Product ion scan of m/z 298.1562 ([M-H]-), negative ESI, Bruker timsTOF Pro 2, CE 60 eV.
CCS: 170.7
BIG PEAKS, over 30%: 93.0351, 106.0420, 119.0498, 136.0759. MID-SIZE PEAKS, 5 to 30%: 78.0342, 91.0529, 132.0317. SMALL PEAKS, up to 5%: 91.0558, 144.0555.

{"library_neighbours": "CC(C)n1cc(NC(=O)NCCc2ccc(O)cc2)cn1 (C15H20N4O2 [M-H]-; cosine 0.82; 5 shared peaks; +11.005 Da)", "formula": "C17H21N3O2", "precursor_ion": "C17H20N3O2-", "groups": "phenol, urea, benzene ring, pyridine", "smiles": "CCC(NC(=O)NCCc1ccc(O)cc1)c1ccncc1", "name": "3-[2-(4-hydroxyphenyl)ethyl]-1-[1-(pyridin-4-yl)propyl]urea"}
